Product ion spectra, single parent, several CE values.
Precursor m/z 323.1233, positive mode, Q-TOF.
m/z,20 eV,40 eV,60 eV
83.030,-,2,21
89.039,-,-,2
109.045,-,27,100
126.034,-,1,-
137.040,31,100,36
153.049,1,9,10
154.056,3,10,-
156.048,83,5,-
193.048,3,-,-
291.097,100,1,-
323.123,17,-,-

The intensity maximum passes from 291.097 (C15H16FN2OS+) at low energy to 109.045 (C7H6F+) at high energy.
{"adduct": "[M+H]+", "formula": "C16H19FN2O2S", "smiles": "COC(C)c1nc(CN(C)C(=O)c2ccc(F)c(C)c2)cs1"}
